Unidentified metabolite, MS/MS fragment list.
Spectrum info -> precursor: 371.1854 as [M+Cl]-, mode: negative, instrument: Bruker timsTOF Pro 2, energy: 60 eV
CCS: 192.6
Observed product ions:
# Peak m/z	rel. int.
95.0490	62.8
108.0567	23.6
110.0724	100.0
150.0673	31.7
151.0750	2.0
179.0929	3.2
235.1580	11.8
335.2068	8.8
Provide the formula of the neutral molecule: C17H28N4O3
Best-matching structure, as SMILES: Cc1cc(NC(=O)CN2CC(C)(C)OC3(CCCOC3)C2)n(C)n1
Give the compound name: 2-{2,2-dimethyl-1,8-dioxa-4-azaspiro[5.5]undecan-4-yl}-N-(1,3-dimethyl-1H-pyrazol-5-yl)acetamide
